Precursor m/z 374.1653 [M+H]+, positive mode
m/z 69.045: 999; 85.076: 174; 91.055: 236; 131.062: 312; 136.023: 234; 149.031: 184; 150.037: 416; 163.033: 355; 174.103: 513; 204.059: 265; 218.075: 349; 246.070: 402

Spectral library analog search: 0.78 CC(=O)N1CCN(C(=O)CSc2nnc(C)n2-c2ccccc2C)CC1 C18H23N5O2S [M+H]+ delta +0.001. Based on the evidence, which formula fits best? C18H23N5O2S. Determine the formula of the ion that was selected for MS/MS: C18H24N5O2S+. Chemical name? 1-(4-acetylpiperazin-1-yl)-2-{[5-methyl-4-(4-methylphenyl)-4H-1,2,4-triazol-3-yl]sulfanyl}ethan-1-one. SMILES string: CC(=O)N1CCN(C(=O)CSc2nnc(C)n2-c2ccc(C)cc2)CC1. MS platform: Bruker timsTOF Pro 2. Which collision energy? 60 eV. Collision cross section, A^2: 183.6.
